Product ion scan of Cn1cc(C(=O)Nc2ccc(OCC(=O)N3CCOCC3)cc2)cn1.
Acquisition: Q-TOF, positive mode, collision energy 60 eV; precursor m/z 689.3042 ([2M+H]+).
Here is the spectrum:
> 83.0595 0.03 = C4H7N2+
> 88.0756 0.30 = C4H10NO+
> 100.0777 0.06
> 109.0401 1.00 = C5H5N2O+
> 114.0552 0.03 = C5H8NO2+
> 216.0778 0.03 = C11H10N3O2+
> 217.0850 0.52
> 230.0921 0.29 = C12H12N3O2+
> 258.0880 0.19 = C13H12N3O3+
> 345.1552 0.30 = C17H21N4O4+
CCS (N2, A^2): 258.5
